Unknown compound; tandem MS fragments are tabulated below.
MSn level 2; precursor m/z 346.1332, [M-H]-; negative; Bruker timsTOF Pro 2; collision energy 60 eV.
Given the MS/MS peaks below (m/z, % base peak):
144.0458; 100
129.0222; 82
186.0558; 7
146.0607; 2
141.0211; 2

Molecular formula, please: C18H22ClN3O2. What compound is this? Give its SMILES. CCOc1ccc(C2CC2NC(=O)Cn2nc(C)c(Cl)c2C)cc1.
